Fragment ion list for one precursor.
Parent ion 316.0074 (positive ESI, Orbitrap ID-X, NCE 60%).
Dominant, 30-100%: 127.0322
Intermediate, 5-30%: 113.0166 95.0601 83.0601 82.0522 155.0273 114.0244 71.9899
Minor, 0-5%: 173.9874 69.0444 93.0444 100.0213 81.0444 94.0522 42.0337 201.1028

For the [M+H]+ case the neutral comes to 316.0074 - 1.0073 = 315.0001 Da.
37 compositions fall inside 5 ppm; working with C12H11Cl2N3OS (+0.4 ppm; RDBE 8).
Assign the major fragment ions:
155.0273 C6H7N2OS+, loss of C6H5Cl2N
127.0322 C5H7N2S+, loss of C7H5Cl2NO
114.0244 C4H6N2S+, loss of C8H6Cl2NO
113.0166 C4H5N2S+, loss of C8H7Cl2NO
83.0601 C4H7N2+, loss of C8H5Cl2NOS
82.0522 C4H6N2+, loss of C8H6Cl2NOS
71.9899 C2H2NS+, loss of C10H10Cl2N2O
So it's Cn1ccnc1SCC(=O)Nc1cc(Cl)ccc1Cl, which fits C12H11Cl2N3OS.
